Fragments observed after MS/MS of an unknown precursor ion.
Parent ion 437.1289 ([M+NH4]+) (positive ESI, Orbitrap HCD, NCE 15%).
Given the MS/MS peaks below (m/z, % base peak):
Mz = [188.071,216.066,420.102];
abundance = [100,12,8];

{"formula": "C19H18FN3O5S", "smiles": "Cc1ccc2c(c1)C(=O)N(C(C)C(=O)Nc1ccc(F)c(NS(C)(=O)=O)c1)C2=O"}
